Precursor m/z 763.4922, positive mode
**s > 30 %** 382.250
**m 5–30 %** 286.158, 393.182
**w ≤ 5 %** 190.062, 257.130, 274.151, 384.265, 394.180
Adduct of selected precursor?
[2M+H]+
Neutral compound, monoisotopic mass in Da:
381.2416
Which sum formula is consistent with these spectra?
C23H31N3O2
Parent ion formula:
C46H63N6O4+
Note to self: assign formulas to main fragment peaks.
382.250 C23H32N3O2+; 257.130 C15H17N2O2+; 190.062 C9H8N3O2+
Functional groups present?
amide, pyridine
Connectivity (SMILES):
O=C(c1cncc(C(=O)N2CCC23CCCCC3)c1)N1CCC12CCCCC2
MS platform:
Bruker timsTOF Pro 2
Collision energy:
stepped 20/40/60 eV
Collision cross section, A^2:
287.7
